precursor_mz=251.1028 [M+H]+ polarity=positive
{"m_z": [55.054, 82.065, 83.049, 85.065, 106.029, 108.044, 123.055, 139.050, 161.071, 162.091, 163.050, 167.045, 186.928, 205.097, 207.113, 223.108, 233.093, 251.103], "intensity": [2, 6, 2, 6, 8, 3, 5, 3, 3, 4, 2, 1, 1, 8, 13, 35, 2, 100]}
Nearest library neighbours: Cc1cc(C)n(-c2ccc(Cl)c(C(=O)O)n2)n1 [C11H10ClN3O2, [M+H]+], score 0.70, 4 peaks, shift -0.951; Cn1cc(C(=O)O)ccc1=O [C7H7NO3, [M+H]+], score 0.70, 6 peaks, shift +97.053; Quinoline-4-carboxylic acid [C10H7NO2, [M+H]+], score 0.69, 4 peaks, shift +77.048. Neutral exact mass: 250.0954. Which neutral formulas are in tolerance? C12H14N2O4 (+0.7 ppm), C12H20ClFS (-1.2 ppm), C10H16F2N2OS (+1.5 ppm); 6 CHNOPSFCl formulas within 5 ppm. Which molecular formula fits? C12H14N2O4. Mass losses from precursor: CO (carbon monoxide) to 223.108, CO2 (carbon dioxide) to 207.113. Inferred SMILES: O=C(NCC1CCCO1)c1ccnc(C(=O)O)c1. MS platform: Orbitrap ID-X. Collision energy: NCE 20%.
